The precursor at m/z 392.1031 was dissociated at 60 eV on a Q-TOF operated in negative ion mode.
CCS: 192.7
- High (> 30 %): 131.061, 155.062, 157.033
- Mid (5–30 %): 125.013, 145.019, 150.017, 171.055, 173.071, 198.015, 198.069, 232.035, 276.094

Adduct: [M-H]-
Neutral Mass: 393.1100
Candidate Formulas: C19H15F4N3O2 (+0.9 ppm), C22H12FN7 (-8.8 ppm), C24H15F4N (-9.4 ppm); 149 CHNOPSFCl formulas within 10 ppm
Formula: C19H15F4N3O2
Fragments: 276.094 C17H11FN3-, 155.062 C10H7N2-, 131.061 C8H7N2-
Smiles: Cc1ccc(-n2[nH]c(C(=O)NC(c3ccc(F)cc3)C(F)(F)F)cc2=O)cc1
